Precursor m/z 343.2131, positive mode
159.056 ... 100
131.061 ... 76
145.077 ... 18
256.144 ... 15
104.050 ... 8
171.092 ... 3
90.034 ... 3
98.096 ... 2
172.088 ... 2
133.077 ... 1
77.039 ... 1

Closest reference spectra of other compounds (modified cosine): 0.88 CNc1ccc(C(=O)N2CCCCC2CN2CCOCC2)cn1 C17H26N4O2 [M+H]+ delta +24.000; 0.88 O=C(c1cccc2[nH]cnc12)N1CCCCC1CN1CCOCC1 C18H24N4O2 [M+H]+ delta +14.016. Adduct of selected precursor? [M+H]+. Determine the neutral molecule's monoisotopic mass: 342.2056. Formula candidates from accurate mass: C19H26N4O2 (+0.7 ppm), C17H25F3N4 (+7.9 ppm), C11H27FN6O5 (+9.1 ppm); 33 CHNOPSFCl formulas within 10 ppm. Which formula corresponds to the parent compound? C19H26N4O2. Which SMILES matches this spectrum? c1c(C(=O)N2CCCCC2CN2CCOCC2)ccc2[nH]c(C)nc12. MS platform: Bruker timsTOF Pro 2. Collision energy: 60 eV. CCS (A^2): 186.3.
